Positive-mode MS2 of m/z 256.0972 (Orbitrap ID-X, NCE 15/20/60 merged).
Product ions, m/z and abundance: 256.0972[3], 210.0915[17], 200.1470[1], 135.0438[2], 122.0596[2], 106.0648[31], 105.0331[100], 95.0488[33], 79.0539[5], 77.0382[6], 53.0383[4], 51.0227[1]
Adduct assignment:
[M+H]+
Write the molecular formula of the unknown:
C15H13NO3
Name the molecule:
(R)-2-Benzamido-2-phenylacetic acid
Structure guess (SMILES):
O=C(NC(C(=O)O)c1ccccc1)c1ccccc1
